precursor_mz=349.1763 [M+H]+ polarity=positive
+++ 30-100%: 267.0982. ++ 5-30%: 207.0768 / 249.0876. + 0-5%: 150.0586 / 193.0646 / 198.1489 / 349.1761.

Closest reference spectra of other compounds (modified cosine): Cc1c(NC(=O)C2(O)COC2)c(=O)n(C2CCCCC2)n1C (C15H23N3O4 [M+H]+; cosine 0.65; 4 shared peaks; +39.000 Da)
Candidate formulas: C18H24N2O5 (+1.4 ppm), C18H33ClS2 (-6.3 ppm), C11H24F4N6S (-8.3 ppm); 55 CHNOPSFCl formulas within 10 ppm
Suggest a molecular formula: C18H24N2O5
Fragment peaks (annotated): 267.0982 C12H15N2O5+, 249.0876 C12H13N2O4+, 207.0768 C10H11N2O3+
Elucidated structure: O=C(O)CC1COCCN1C(=O)c1ccnc(OC2CCCCC2)c1
MS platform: Bruker timsTOF Pro 2
CE: 20 eV
CCS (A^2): 185.5
